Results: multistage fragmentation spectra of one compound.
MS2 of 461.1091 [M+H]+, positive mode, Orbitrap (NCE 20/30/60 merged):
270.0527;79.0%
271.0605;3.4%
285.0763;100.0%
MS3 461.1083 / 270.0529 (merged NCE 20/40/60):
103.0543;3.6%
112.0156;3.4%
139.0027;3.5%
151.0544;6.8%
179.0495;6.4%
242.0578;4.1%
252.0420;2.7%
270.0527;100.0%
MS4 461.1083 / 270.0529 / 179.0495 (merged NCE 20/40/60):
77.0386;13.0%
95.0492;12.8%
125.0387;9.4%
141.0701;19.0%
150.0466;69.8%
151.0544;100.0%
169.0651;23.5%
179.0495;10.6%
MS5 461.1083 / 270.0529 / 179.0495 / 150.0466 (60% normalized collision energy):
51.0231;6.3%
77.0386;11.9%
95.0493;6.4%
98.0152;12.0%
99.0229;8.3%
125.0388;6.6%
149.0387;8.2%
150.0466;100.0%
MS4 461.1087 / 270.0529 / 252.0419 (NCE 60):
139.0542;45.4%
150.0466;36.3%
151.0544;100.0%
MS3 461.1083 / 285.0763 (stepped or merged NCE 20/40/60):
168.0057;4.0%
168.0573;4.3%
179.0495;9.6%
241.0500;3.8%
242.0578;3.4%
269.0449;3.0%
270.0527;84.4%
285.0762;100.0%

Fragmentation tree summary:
C22H21O11+, minus C7H11O6 gives C15H10O5+, minus H2O gives C15H8O4+
C22H21O11+, minus C6H8O6 gives C16H13O5+
1. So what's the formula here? C22H20O11
2. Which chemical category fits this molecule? Flavonoid glycosides
3. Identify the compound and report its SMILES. COc1c(OC2OC(C(=O)O)C(O)C(O)C2O)cc(O)c2c(=O)cc(-c3ccccc3)oc12
4. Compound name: Wogonoside
5. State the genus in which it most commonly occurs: Scutellaria
